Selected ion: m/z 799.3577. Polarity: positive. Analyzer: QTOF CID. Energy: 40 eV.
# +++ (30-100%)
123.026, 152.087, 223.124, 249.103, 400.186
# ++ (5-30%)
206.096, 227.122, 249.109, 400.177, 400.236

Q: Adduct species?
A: [2M+H]+
Q: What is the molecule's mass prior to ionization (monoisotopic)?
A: 399.1758
Q: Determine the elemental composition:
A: C22H23F2N3O2
Q: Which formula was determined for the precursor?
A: C44H47F4N6O4+
Q: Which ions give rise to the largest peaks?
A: 249.103 C13H14FN2O2+; 223.124 C12H16FN2O+; 152.087 C9H11FN+
Q: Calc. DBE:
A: 12
Q: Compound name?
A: 1-[1-(2-fluorobenzoyl)piperidin-4-yl]-3-[2-(3-fluorophenyl)cyclopropyl]urea
Q: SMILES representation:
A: O=C(NC1CCN(C(=O)c2ccccc2F)CC1)NC1CC1c1cccc(F)c1
